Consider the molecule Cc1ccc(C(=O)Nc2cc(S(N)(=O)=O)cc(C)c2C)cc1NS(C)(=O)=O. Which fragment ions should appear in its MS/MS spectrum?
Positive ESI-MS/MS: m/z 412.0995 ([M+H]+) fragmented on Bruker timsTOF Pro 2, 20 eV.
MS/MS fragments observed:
over 30%: 267.113 268.120 395.073 [C17H19N2O5S2+] 412.099 [C17H22N3O5S2+] | 5 to 30%: 239.118 333.114 [C16H19N3O3S+] 397.071 | up to 5%: 212.038 [C9H10NO3S+]
CCS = 205.0
